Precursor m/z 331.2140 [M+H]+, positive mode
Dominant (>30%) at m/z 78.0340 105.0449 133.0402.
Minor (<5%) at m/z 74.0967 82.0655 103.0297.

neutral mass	330.2056
formula	C18H26N4O2
fragments	133.0402 C7H5N2O+, 105.0449 C6H5N2+, 78.0340 C5H4N+
groups	amide, nitrile, piperidine
smiles	CC(C)N(C)C(=O)CC1CCN(C(=O)c2cc(C#N)cn2C)CC1
instrument	Bruker timsTOF Pro 2
collision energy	60 eV
ccs	184.5
